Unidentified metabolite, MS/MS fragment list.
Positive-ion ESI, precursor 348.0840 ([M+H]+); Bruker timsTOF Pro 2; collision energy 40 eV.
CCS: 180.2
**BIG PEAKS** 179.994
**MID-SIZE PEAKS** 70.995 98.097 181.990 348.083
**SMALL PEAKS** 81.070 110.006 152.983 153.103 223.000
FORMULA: C16H17N3O2S2
GROUPS: imide; urea; thiophene; thiazole
SMILES: C(c1csc(-c2cccs2)n1)N1C(=O)NC2(CCCCC2)C1=O
